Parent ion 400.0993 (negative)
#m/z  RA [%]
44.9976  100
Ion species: [M+HCOO]-. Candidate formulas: C10H21F4N3O2S2 (-0.1 ppm), C17H22ClNO3S (+0.6 ppm), C10H21F3NO7P (+0.9 ppm), C15H18FN3O4S (+2.5 ppm), C9H20F3N3O6S (-3.9 ppm); 45 CHNOPSFCl formulas within 5 ppm. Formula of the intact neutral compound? C17H22ClNO3S. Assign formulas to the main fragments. 44.9976 CHO2-. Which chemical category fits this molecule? Benzenoids > Benzene and substituted derivatives > Benzoic acids and derivatives. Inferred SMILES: COC(=O)CCCCC1SCC(NC(=O)c2ccccc2)C1Cl. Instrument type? Orbitrap ID-X. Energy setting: NCE 60.
